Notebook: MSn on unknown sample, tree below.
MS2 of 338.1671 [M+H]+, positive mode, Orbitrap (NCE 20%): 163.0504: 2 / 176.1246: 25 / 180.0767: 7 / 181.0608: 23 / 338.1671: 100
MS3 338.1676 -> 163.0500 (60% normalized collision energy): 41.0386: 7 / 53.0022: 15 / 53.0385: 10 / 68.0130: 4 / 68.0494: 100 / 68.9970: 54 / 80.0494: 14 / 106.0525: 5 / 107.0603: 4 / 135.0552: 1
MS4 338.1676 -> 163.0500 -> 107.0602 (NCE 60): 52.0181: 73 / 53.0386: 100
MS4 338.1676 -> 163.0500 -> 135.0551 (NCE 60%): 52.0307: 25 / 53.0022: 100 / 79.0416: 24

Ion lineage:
C17H22F2N3O2+ -(C9H15F2N)-> C8H7N2O2+ -(C2O2)-> C6H7N2+
C17H22F2N3O2+ -(C9H15F2N)-> C8H7N2O2+ -(CO)-> C7H7N2O+
Question: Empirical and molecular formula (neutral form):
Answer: C17H21F2N3O2
Question: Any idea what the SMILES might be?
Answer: O=C(c1cnc(C2CC2)[nH]c1=O)N1C2CCC1CC(CC(F)F)C2
